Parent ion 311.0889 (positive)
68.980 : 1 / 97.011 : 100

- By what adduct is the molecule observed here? [M+H]+
- Which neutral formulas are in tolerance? C14H18N2O2S2 (+2.1 ppm), C12H23O3PS2 (-3.2 ppm), C19H15FOS (-3.7 ppm), C9H18F4N2OS2 (+6.3 ppm), C9H16F2N6S2 (-9.6 ppm); 65 CHNOPSFCl formulas within 10 ppm
- Formula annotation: C14H18N2O2S2
- Precursor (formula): C14H19N2O2S2+
- Identify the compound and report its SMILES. CN(C)S(=O)(=O)c1ccccc1CNCc1cccs1
- Identity: N,N-dimethyl-2-({[(thiophen-2-yl)methyl]amino}methyl)benzene-1-sulfonamide
- MS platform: Bruker timsTOF Pro 2
- CE: 60 eV
- CCS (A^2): 167.6
